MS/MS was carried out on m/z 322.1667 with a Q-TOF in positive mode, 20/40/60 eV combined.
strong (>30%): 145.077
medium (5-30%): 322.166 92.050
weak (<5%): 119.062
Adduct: [M+H]+
Formula: C18H19N5O
Smiles: CCc1nn(CCc2nc3ccccc3[nH]2)c(=O)c(C#N)c1CC
